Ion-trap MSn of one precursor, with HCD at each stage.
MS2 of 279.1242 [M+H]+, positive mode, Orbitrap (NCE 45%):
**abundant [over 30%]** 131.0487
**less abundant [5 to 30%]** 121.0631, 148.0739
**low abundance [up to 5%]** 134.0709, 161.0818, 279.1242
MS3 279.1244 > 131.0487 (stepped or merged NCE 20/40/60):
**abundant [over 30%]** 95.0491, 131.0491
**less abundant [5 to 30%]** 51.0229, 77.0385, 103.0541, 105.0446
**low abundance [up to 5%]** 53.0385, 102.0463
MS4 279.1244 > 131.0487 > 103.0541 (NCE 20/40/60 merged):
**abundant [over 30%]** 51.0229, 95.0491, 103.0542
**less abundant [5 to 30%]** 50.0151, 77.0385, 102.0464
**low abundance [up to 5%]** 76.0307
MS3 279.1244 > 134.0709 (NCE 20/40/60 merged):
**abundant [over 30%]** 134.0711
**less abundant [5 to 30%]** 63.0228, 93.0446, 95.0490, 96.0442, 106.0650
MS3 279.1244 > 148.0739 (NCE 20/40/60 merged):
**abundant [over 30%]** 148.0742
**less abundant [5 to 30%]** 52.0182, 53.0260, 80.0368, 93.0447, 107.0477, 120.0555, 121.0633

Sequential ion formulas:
C16H15N4O+ -(C7H8N4)-> C9H7O+ -(CO)-> C8H7+
C16H15N4O+ -(C9H7NO)-> C7H8N3+
C16H15N4O+ -(C9H7O)-> C7H8N4+
Best-fit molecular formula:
C16H14N4O
What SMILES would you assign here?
Cc1[nH]nc2ncc(NCc3ccc4occc4c3)cc12
